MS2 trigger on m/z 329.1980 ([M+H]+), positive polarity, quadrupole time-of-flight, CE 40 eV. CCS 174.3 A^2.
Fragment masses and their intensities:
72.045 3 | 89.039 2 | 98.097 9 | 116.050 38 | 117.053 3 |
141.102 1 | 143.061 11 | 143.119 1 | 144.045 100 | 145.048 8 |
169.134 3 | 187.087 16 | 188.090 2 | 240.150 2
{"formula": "C18H24N4O2", "smiles": "CN(C)C(=O)N1CCN(C(=O)c2cccc3cc[nH]c23)C(C)(C)C1"}
